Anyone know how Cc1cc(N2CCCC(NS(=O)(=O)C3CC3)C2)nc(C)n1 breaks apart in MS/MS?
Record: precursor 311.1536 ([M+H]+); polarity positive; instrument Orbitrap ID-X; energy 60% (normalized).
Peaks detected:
    108.068 = 226 (C6H8N2+)
    124.087 = 196 (C6H10N3+)
    136.087 = 814 (C7H10N3+)
    137.095 = 323 (C7H11N3+)
    149.095 = 348 (C8H11N3+)
    150.102 = 178 (C8H12N3+)
    151.110 = 999 (C8H13N3+)
    162.103 = 204 (C9H12N3+)
    177.127 = 187
    190.134 = 299 (C11H16N3+)
    205.145 = 165 (C11H17N4+)
    311.154 = 289 (C14H23N4O2S+)
